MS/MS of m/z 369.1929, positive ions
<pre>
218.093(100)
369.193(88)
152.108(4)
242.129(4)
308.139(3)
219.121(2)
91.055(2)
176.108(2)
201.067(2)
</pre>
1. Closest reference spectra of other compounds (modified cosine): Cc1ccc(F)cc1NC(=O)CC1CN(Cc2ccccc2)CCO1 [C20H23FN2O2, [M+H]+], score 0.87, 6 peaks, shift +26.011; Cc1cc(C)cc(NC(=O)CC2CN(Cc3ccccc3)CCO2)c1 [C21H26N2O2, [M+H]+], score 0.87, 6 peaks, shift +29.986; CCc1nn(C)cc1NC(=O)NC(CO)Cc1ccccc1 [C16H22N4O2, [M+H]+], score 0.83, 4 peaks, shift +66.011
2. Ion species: [M+H]+
3. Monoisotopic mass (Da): 368.1848
4. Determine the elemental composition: C20H24N4O3
5. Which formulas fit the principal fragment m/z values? 218.093 C11H12N3O2+; 152.108 C9H14NO+
6. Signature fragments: 91.055 = benzyl/tropylium
7. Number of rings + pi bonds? 11
8. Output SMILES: NC(=O)Nc1cccc(NC(=O)CC2CN(Cc3ccccc3)CCO2)c1
9. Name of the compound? 2-(4-benzylmorpholin-2-yl)-N-[3-(carbamoylamino)phenyl]acetamide
10. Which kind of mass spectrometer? Bruker timsTOF Pro 2
11. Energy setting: 20 eV
12. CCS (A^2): 181.2
